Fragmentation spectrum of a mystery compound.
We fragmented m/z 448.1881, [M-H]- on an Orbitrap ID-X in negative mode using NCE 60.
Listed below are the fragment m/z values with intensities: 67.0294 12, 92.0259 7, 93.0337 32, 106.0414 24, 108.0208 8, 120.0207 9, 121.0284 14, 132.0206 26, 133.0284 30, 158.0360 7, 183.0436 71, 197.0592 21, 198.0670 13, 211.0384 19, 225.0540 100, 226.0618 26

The [M-H]- assignment implies a neutral mass of 448.1881 + 1.0073 = 449.1954 Da.
Elemental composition C25H27N3O5 (+0.7 ppm, RDBE 14), picked from 83 formulas within 5 ppm.
Working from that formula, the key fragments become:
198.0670 C11H8N3O-, loss of C14H18O4
197.0592 C11H7N3O-, loss of C14H19O4
183.0436 C10H5N3O-, loss of C15H21O4
158.0360 C8H4N3O-, loss of C17H22O4
These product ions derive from CCCOc1ccc(C(O)=C2C(=O)C(=O)N(CCCn3ccnc3)C2c2ccc(C)o2)cc1, molecular formula C25H27N3O5.
